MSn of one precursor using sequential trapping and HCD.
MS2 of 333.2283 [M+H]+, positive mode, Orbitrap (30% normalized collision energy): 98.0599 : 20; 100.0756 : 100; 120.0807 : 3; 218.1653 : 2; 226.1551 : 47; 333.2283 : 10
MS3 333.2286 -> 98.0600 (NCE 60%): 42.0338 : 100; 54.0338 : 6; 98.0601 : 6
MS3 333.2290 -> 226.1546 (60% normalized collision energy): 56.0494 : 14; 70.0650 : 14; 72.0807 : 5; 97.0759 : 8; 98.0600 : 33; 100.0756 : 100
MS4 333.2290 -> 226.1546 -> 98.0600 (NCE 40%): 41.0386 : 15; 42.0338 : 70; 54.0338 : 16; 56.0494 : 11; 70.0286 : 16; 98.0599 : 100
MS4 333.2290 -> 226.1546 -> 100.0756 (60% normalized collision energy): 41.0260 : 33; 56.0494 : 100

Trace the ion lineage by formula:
C18H29N4O2+ -(C13H21N3O)-> C5H8NO+
C18H29N4O2+ -(C7H9N)-> C11H20N3O2+ -(C6H12N2O)-> C5H8NO+
C18H29N4O2+ -(C7H9N)-> C11H20N3O2+ -(C6H10N2O)-> C5H10NO+
1. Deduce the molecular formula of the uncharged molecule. C18H28N4O2
2. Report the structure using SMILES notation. Cc1cccc(CCN2CCN(C(=O)CN3CCOCC3)CC2)n1
